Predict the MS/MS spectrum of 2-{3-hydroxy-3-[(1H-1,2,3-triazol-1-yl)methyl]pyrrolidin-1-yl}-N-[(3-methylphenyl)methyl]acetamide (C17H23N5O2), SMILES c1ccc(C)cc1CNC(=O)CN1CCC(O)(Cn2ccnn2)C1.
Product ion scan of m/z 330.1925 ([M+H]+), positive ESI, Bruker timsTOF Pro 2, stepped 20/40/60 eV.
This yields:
70.0652 (7, C4H8N+), 77.0384 (11, C6H5+), 79.0542 (10, C6H7+), 82.0651 (16, C5H8N+), 96.0811 (35, C6H10N+), 98.0603 (11, C5H8NO+), 105.0701 (89, C8H9+), 112.0759 (66, C6H10NO+), 153.1025 (52, C8H13N2O+), 181.1087 (90, C8H13N4O+), 243.1489 (24, C15H19N2O+), 330.1926 (100, C17H24N5O2+)
Collision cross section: 186.3
